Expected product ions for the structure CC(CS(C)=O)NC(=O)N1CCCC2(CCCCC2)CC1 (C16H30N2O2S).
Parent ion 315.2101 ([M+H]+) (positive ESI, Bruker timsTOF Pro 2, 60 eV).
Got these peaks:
#Mass,abundance,annotation
67.0551,9,C5H7+
79.0546,16,C6H7+
81.0704,43,C6H9+
83.0860,7,C6H11+
84.0817,10,C5H10N+
93.0703,9,C7H9+
95.0861,53,C7H11+
98.0604,10,C5H8NO+
101.0714,17,C4H9N2O+
107.0862,8,C8H11+
109.1017,50,C8H13+
112.0761,8,C6H10NO+
113.0711,9,C5H9N2O+
152.1438,7,C10H18N+
168.1751,26,C11H22N+
251.2131,100,C15H27N2O+
